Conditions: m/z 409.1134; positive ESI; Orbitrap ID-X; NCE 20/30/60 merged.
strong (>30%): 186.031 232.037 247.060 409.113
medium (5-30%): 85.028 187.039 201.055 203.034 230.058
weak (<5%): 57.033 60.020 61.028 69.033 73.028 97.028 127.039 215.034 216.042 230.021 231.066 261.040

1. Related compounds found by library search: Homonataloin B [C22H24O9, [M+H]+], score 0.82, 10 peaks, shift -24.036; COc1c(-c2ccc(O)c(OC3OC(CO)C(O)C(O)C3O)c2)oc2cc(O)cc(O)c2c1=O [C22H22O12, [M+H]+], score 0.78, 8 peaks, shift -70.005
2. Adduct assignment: [M+H]+
3. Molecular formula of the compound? C19H20O10
4. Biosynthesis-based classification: Polyketides > Chromanes > Chromones
5. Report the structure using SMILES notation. OC1C(CO)OC(OCc2cc(=O)c3c(OC)c4ccoc4cc3o2)C(O)C1O
6. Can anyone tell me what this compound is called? Khelloside
7. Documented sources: Ammi visnaga
